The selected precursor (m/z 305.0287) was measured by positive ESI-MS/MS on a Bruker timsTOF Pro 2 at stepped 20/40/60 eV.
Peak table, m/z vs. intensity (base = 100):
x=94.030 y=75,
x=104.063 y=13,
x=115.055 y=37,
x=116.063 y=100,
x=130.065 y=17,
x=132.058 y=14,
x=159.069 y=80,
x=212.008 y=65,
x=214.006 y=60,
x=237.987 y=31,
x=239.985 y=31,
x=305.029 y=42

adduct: [M+H]+
neutral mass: 304.0211
formula: C14H13BrN2O
name: 5-bromo-2-(1H-pyrrole-2-carbonyl)-1,2,3,4-tetrahydroisoquinoline
smiles: O=C(c1ccc[nH]1)N1CCc2c(Br)cccc2C1
